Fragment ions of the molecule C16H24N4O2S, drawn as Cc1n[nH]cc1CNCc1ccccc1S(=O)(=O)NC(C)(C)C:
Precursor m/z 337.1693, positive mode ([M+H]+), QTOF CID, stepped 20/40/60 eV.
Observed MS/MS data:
74.0970 8 C4H12N+
95.0610 65 C5H7N2+
109.0114 15 C6H5S+
125.0065 7 C6H5OS+
134.0069 44 C7H4NS+
152.0175 13 C7H6NOS+
153.0035 8 C7H5O2S+
170.0280 100 C7H8NO2S+
187.0546 19
243.1169 65 C11H19N2O2S+
337.1704 7 C16H25N4O2S+
